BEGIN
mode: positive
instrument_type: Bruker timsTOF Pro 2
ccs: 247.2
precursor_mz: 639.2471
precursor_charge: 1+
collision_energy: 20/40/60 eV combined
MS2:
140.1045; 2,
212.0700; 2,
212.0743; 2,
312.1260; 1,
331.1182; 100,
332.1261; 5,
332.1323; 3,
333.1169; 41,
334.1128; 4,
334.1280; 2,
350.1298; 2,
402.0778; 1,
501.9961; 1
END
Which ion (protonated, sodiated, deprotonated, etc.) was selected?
[2M+Na]+
What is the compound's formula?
C16H21ClN2O2
Major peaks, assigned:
331.1182 C16H21ClN2NaO2+
Output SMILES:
CC(=O)NC(C(=O)Nc1ccc(C)c(Cl)c1)C1CCCC1
